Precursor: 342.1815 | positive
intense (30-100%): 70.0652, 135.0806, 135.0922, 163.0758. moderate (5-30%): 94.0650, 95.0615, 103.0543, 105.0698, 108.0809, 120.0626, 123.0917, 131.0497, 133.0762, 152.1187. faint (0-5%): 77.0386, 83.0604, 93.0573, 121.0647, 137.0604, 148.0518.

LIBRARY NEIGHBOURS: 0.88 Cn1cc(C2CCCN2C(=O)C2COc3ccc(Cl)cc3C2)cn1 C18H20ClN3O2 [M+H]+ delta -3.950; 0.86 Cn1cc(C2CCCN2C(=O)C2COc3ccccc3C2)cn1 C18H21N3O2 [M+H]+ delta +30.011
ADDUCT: [M+H]+
CANDIDATE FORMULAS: C11H25ClFN7O2 (0.0 ppm), C19H23N3O3 (+0.8 ppm), C18H28ClNO3 (-4.5 ppm), C13H25F2N3O5 (-5.9 ppm), C10H28N7O2PS (-6.0 ppm); 42 CHNOPSFCl formulas within 10 ppm
FORMULA: C19H23N3O3
SMILES: c1nn(C)cc1C1CCCN1C(=O)C1COc2c(cccc2OC)C1
INSTRUMENT: Bruker timsTOF Pro 2
COLLISION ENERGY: 40 eV
CCS: 169.9
